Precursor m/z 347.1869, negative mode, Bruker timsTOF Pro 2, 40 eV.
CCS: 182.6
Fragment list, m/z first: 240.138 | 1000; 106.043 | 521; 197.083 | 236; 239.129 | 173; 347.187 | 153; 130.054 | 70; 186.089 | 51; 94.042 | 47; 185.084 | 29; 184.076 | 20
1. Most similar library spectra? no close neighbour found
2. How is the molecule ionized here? [M-H]-
3. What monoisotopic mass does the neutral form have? 348.1950
4. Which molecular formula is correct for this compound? C21H24N4O
5. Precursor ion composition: C21H23N4O-
6. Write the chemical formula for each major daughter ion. 239.129 C14H15N4-; 197.083 C11H9N4-; 106.043 C5H4N3-; 94.042 C4H4N3-
7. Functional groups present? phenol, aniline nitrogen, benzene ring
8. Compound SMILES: Oc1cccc(CNc2ccc(Cc3nnc4n3CCCCC4)cc2)c1
